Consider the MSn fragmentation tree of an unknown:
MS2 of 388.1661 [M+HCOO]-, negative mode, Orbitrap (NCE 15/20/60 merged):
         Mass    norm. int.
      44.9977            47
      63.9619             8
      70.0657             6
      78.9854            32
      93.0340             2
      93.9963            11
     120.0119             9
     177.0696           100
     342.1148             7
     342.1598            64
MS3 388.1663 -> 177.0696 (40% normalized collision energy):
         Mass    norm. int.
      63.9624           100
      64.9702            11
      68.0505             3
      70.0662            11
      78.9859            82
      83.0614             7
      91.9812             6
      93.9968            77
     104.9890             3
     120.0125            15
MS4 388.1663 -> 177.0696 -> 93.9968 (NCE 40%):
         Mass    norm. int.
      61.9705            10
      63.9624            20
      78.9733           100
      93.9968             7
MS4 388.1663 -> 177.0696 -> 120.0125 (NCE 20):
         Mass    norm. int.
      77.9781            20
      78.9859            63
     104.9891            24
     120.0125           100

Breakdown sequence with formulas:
C15H26N5O5S- -(C9H13N3O3)-> C6H13N2O2S- -(C5H9N)-> CH4NO2S-
C15H26N5O5S- -(C9H13N3O3)-> C6H13N2O2S- -(C3H7N)-> C3H6NO2S-
{"formula": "C14H25N5O3S", "smiles": "CCn1nc(C)c(NC(=O)N2CCCN(S(C)(=O)=O)CC2)c1C"}
